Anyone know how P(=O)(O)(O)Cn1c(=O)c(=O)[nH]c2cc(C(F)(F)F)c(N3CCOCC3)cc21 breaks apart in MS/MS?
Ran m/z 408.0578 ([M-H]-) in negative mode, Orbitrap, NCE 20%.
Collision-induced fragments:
BEGIN PEAKS
314.074 -> 3
390.046 -> 10
408.056 -> 100
END PEAKS
